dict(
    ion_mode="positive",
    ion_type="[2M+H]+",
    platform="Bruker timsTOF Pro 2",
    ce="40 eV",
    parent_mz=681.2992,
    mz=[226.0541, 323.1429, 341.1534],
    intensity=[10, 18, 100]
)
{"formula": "C16H24N2O4S", "fragments": "226.0541 C10H12NO3S+", "smiles": "CC(C)NS(=O)(=O)c1ccc(C(=O)N2CCC(C)C(O)C2)cc1"}
